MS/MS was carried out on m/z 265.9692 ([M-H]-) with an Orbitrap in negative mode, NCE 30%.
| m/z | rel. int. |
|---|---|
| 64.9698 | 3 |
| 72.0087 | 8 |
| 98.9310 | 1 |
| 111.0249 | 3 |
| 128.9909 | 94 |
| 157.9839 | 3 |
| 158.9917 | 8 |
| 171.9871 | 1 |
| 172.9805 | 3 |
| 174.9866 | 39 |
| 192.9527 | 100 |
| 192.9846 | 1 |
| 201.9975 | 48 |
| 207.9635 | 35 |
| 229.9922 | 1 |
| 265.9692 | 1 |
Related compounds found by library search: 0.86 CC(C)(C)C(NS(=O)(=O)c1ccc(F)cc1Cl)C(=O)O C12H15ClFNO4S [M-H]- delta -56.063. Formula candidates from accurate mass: C11H4Cl2FN3 (-0.6 ppm), C6H3F2N3O5S (+1.2 ppm), C8H7ClFNO4S (-1.3 ppm), C9ClF2N5O (+2.0 ppm); 17 CHNOPSFCl formulas within 5 ppm. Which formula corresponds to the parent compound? C8H7ClFNO4S. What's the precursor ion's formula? C8H6ClFNO4S-. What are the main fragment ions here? 207.9635 C6H4ClFNO2S-, 201.9975 C7H5FNO3S-, 192.9527 C6H3ClFO2S-, 158.9917 C6H4FO2S-, 128.9909 C6H3ClF-, 72.0087 C2H2NO2-. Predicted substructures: carboxylic acid, sulfonamide, benzene ring, aryl fluoride, aryl chloride. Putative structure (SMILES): O=C(O)CNS(=O)(=O)c1ccc(F)cc1Cl.
